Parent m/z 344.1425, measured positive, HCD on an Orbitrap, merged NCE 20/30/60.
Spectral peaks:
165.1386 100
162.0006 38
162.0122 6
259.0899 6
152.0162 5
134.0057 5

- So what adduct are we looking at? [M+H]+
- Neutral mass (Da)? 343.1354
- Assignment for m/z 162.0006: C8H4NOS+
- Formula: C18H21N3O2S
- What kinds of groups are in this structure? amide; lactam; benzene ring; piperidine; thiazole
- Give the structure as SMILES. O=C1CCCN1CC1CCCCN1C(=O)c1ccc2scnc2c1
